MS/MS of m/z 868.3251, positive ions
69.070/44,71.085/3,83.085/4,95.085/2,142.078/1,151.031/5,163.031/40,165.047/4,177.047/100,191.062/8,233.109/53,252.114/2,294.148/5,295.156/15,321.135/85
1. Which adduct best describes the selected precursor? [M+H]+
2. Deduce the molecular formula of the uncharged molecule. C45H50ClN7O7S
3. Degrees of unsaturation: 24
4. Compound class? Diazinanes / Piperazines
5. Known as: Venetoclax
6. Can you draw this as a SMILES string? CC1(C)CCC(CN2CCN(c3ccc(C(=O)NS(=O)(=O)c4ccc(NCC5CCOCC5)c([N+](=O)[O-])c4)c(Oc4cnc5[nH]ccc5c4)c3)CC2)=C(c2ccc(Cl)cc2)C1
7. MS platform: Orbitrap ID-X
8. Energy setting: NCE 30%
